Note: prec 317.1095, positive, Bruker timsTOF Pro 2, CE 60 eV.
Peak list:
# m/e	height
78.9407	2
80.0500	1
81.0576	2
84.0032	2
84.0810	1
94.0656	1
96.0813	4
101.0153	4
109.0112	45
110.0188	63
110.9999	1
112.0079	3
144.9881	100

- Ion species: [M+H]+
- Identify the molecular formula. C14H21ClN2O2S
- Assigned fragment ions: 144.9881 C6H6ClS+, 110.0188 C6H6S+, 109.0112 C6H5S+, 96.0813 C6H10N+
- Elucidated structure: C(=O)(C(C)c1ccc(Cl)s1)N1CCC(OC)CC1CN
